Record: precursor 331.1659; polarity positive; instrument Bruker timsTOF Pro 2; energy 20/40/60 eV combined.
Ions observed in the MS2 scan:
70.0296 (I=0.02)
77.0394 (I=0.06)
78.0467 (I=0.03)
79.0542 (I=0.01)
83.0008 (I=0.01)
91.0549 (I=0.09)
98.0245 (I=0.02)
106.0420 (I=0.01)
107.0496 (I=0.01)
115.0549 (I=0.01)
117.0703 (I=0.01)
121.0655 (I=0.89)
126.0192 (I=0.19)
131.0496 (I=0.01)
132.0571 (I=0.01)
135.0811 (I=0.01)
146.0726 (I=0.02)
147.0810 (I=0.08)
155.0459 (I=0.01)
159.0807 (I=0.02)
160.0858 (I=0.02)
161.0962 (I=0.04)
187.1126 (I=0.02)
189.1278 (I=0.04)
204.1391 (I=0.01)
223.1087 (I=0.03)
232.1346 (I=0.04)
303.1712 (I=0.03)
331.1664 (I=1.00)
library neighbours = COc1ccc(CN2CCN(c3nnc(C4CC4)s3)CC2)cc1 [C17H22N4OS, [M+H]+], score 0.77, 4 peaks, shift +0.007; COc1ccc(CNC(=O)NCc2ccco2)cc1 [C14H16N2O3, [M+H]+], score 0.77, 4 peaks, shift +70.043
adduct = [M+H]+
candidate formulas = C13H25F3N2O2S (-0.8 ppm), C18H22N2O4 (+2.0 ppm), C13H28F2N2OS2 (-7.5 ppm), C11H27FN4O2S2 (+8.1 ppm); 47 CHNOPSFCl formulas within 10 ppm
formula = C18H22N2O4
fragments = 126.0192 C5H4NO3+; 121.0655 C8H9O+; 91.0549 C7H7+
smiles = COc1ccc(CC2CCN(C(=O)c3cc(OC)no3)CC2)cc1
